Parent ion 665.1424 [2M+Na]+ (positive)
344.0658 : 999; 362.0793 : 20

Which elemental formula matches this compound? C16H16ClNO4. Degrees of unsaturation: 9. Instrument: Bruker timsTOF Pro 2. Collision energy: 20 eV. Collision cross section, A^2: 255.3.
